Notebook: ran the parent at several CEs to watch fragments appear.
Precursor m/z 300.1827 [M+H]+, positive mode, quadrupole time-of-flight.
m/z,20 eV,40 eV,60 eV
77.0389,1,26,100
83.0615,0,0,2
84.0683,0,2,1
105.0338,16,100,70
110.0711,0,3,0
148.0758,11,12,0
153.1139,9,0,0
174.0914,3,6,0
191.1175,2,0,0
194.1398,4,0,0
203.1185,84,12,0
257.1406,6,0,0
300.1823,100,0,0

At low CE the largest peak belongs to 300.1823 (C16H22N5O+); by high CE, 77.0389 (C6H5+) is largest.
{"formula": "C16H21N5O", "smiles": "CCc1nc(CN2CCN(C(=O)c3ccccc3)CC2)n[nH]1"}
